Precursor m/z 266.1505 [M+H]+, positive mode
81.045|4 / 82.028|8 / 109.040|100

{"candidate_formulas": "C10H20FN3O4 (-2.1 ppm), C13H19N3O3 (+2.2 ppm), C11H24NO4P (-4.0 ppm), C12H24ClNO3 (-4.7 ppm); 10 CHNOPSFCl formulas within 10 ppm", "formula": "C13H19N3O3", "groups": "ester; amide; piperidine; pyrazole", "smiles": "CCOC(=O)C1CCN(C(=O)c2cnn(C)c2)CC1", "instrument": "Bruker timsTOF Pro 2", "collision_energy": "60 eV", "ccs": "162.9"}
